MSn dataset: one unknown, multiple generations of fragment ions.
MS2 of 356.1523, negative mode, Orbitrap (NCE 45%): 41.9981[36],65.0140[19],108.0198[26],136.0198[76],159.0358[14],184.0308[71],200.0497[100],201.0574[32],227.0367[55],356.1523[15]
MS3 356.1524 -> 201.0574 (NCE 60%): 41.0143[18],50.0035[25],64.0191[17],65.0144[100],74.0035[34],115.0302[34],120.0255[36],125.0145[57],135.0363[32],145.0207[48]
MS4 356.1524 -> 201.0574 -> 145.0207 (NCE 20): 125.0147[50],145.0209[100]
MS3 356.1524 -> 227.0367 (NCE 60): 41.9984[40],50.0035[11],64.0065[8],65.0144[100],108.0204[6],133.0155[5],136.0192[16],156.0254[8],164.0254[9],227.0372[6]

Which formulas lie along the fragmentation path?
C18H19FN5O2- -(C8H13NO2)-> C10H6FN4- -(C2H4N2)-> C8H2FN2-
Question: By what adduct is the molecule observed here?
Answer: [M-H]-
Question: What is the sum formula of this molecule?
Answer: C18H20FN5O2
Question: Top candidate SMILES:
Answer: N#Cc1c(F)cccc1-n1ccc(NC(=O)N2CCC(CCO)CC2)n1
Question: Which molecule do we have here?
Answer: N-[1-(2-cyano-3-fluorophenyl)-1H-pyrazol-3-yl]-4-(2-hydroxyethyl)piperidine-1-carboxamide
